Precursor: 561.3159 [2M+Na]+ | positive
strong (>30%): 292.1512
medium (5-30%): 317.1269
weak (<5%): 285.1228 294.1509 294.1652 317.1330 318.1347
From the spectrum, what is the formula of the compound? C14H23NO4. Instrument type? Bruker timsTOF Pro 2. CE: 20 eV. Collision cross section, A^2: 238.8.
